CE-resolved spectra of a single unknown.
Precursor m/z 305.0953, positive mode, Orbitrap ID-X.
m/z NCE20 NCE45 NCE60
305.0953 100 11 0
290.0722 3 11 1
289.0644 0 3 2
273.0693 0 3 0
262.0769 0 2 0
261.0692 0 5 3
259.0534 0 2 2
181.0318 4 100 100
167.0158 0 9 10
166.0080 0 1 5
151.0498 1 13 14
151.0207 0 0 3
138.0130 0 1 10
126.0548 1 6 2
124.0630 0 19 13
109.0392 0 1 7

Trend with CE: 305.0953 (C15H17N2O3S+) dominant early, 181.0318 (C9H9O2S+) dominant late.
1. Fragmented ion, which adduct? [M+H]+
2. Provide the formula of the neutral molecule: C15H16N2O3S
3. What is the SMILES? c1cc(C(=O)Nc2ccc(OC)nc2)c(OC)cc1SC
